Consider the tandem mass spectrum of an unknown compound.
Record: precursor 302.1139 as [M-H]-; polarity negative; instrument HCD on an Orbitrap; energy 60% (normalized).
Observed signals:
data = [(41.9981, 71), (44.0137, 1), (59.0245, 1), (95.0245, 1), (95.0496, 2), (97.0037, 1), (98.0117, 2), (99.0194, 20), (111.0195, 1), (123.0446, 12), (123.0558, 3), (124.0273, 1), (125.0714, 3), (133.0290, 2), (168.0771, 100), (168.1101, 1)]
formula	C15H17N3O4
smiles	O=C1NC(=O)C2(CCCN(C(=O)Cc3ccc(O)cc3)C2)N1
